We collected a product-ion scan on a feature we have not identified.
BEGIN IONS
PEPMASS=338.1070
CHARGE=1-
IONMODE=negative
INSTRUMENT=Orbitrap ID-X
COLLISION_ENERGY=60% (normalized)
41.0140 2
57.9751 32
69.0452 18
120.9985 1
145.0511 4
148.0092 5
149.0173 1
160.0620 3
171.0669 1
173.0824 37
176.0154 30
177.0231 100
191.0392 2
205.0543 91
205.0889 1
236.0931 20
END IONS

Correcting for [M-H]-, the parent compound comes out at 338.1070 + 1.0073 = 339.1143 Da.
Mass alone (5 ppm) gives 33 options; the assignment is C17H17N5OS, error -3.3 ppm, RDBE 12.
Fragment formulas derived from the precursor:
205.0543 C9H9N4S-, loss of C8H7NO
177.0231 C7H5N4S-, loss of C10H11NO
173.0824 C9H9N4-, loss of C8H7NOS
145.0511 C7H5N4-, loss of C10H11NOS
57.9751 CNS-, loss of C16H16N4O
Fragment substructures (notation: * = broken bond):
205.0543 *Sc1nnc(-c2cccnc2)n1CC
177.0231 *Sc1nnc(-c2cccnc2)n1*
173.0824 *c1nnc(-c2cccnc2)n1CC
145.0511 *c1nnc(-c2cccnc2)n1*
All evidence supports C17H17N5OS with the connectivity CCn1c(SCC(=O)Nc2ccccc2)nnc1-c1cccnc1.
